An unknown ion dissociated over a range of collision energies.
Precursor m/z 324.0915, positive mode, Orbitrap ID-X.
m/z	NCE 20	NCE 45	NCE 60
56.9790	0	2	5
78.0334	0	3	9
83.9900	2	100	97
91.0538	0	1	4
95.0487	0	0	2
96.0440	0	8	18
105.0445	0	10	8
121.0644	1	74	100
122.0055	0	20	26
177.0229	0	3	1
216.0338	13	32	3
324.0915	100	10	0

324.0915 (C16H14N5OS+) dominates at low energy and 121.0644 (C8H9O+) at high energy.
Which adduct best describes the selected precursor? [M+H]+. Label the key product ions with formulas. 216.0338 C9H6N5S+, 121.0644 C8H9O+. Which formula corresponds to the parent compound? C16H13N5OS. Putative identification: 3-(4-methoxybenzyl)-6-(pyridin-2-yl)[1,2,4]triazolo[3,4-b][1,3,4]thiadiazole. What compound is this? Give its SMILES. COc1ccc(Cc2nnc3sc(-c4ccccn4)nn23)cc1.
